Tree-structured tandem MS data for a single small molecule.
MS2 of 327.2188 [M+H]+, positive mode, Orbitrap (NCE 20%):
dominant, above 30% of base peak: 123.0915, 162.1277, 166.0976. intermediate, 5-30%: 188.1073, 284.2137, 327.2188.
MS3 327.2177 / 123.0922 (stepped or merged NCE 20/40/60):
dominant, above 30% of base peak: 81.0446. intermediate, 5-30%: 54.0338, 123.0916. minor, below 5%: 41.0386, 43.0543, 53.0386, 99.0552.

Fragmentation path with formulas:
C19H27N4O+, minus C12H16N2O gives C7H11N2+
Formula: C19H26N4O
Smiles: CCc1ccc2c(c1)CCN(C(=O)NCc1ccn(C(C)C)n1)C2
